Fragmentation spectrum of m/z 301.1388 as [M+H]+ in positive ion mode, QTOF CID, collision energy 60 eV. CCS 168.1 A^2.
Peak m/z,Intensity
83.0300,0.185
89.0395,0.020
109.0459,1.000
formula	C14H21FN2O2S
smiles	c1cc(F)ccc1CS(=O)(=O)N1CCCC(C)C1CN
